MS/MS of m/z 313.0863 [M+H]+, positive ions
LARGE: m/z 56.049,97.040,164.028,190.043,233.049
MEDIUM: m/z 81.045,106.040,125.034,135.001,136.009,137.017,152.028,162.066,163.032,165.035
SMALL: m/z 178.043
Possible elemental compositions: C13H14ClFN4O2 (+0.3 ppm), C14H12N6OS (-1.0 ppm), C11H21O6PS (-2.0 ppm), C9H15F2N4O4P (-2.8 ppm), C11H13FN6O2S (-4.6 ppm); 32 CHNOPSFCl formulas within 5 ppm. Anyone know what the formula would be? C14H12N6OS. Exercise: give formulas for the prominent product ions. 233.049 C10H9N4OS+; 190.043 C9H8N3S+; 164.028 C7H6N3S+; 137.017 C6H5N2S+; 136.009 C6H4N2S+; 135.001 C6H3N2S+; 97.040 C4H5N2O+; 56.049 C3H6N+. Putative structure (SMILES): O=C(NC1CN(c2ncnc3ccsc23)C1)c1cnccn1. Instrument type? Orbitrap ID-X. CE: NCE 60.
